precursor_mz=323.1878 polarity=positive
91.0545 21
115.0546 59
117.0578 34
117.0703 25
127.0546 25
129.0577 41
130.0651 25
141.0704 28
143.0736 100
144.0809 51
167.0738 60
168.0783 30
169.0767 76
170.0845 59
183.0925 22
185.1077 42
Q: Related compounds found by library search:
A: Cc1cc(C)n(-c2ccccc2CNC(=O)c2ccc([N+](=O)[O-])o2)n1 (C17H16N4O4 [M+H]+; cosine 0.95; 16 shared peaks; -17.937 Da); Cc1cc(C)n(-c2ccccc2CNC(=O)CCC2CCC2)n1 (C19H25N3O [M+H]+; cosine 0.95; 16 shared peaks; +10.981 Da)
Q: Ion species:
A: [M+H]+
Q: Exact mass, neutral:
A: 322.1794
Q: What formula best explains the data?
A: C19H22N4O
Q: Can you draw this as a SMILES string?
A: Cc1cc(C)n(-c2ccccc2CNC(=O)C2(C#N)CCCC2)n1
Q: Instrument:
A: Bruker timsTOF Pro 2
Q: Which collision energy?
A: 60 eV
Q: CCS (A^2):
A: 179.7
